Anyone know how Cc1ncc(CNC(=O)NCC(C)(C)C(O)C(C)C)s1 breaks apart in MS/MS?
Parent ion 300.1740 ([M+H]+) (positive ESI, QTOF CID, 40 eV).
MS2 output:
(69.070, 4%) C5H9+
(88.022, 5%)
(100.022, 19%) C4H6NS+
(111.118, 4%) C8H15+
(112.022, 29%) C5H6NS+
(113.030, 7%) C5H7NS+
(128.143, 2%) C8H18N+
(155.028, 100%) C6H7N2OS+
(157.024, 6%)
